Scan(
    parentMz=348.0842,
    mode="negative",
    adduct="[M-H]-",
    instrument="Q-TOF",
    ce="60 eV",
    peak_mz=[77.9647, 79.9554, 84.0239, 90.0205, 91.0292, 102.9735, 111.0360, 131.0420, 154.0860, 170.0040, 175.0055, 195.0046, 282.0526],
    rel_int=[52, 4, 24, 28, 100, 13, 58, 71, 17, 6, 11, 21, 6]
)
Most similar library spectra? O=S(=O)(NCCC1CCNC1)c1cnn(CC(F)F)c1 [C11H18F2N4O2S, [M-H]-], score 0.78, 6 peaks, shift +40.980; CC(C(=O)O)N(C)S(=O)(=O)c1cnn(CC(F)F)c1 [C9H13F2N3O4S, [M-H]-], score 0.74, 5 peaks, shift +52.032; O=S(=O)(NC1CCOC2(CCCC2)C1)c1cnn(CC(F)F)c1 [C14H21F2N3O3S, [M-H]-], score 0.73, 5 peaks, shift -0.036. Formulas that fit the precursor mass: C21H13F2NO2 (+0.1 ppm), C14H13F2N7S (-1.8 ppm), C13H17F2N3O4S (+2.0 ppm), C9H17F2N3O9 (-5.2 ppm), C14H16N5O4P (-7.2 ppm); 98 CHNOPSFCl formulas within 10 ppm. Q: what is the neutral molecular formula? C13H17F2N3O4S. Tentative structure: O=C(O)C1CC12CCN(S(=O)(=O)c1cnn(CC(F)F)c1)CC2.
